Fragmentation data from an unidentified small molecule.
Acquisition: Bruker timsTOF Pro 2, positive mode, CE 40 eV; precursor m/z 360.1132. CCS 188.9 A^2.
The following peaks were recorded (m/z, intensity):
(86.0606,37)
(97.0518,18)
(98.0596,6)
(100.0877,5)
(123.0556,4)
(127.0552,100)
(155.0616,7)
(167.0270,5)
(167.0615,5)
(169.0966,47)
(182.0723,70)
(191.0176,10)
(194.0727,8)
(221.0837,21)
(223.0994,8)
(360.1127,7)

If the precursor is [M+H]+, then M = 360.1132 - 1.0073 = 359.1059 Da.
Mass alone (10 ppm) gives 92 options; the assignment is C16H17N5O3S, error +2.0 ppm, RDBE 11.
Explained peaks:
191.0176 C10H7O2S+, loss of C6H11N5O
127.0552 C10H7+, loss of C6H11N5O3S
97.0518 C3H5N4+, loss of C13H13NO3S
86.0606 C4H8NO+, loss of C12H10N4O2S
Bond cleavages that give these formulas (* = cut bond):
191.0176 *S(=O)(=O)c1ccc2ccccc2c1
127.0552 *c1ccc2ccccc2c1
97.0518 *Cn1cnc(N*)n1
86.0606 *CC(=O)N(C)C
Compound: CN(C)C(=O)Cn1cnc(NS(=O)(=O)c2ccc3ccccc3c2)n1; Formula: C16H17N5O3S
